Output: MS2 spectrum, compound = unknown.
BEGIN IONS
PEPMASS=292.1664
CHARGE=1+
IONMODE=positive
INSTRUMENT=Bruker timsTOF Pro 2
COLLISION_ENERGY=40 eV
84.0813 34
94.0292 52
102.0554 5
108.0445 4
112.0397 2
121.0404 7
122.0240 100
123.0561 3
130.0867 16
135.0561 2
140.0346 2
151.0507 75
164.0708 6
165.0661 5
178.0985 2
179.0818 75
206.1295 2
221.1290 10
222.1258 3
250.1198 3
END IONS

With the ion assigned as [M+H]+, the free molecule has mass 292.1664 - 1.0073 = 291.1591.
Accurate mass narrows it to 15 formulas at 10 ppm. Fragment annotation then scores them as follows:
C8H21N9OS +0.5 ppm, 66%
C15H21N3O3 +2.9 ppm, 100%
C10H22ClN7O +5.8 ppm, 78%
C9H22N7O2P +6.4 ppm, 33%
C8H18FN9O2 +8.2 ppm, 52%
Fragment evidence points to C15H21N3O3; deviation +2.9 ppm, 7 rings plus double bonds.
Reading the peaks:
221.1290 C12H17N2O2+, loss of C3H5NO
179.0818 C9H11N2O2+, loss of C6H11NO
151.0507 C7H7N2O2+, loss of C8H15NO
122.0240 C6H4NO2+, loss of C9H18N2O
121.0404 C6H5N2O+, loss of C9H17NO2
94.0292 C5H4NO+, loss of C10H18N2O2
84.0813 C5H10N+, loss of C10H12N2O3
Matched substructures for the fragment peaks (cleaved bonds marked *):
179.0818 *N(*)C(=O)c1ccc(OC(C)C)cn1
122.0240 *Oc1ccc(C(*)=O)nc1
94.0292 *Oc1ccc(*)nc1
Conclusion: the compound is CC(C)Oc1ccc(C(=O)N2CCCNC(=O)C2C)nc1, formula C15H21N3O3.
Be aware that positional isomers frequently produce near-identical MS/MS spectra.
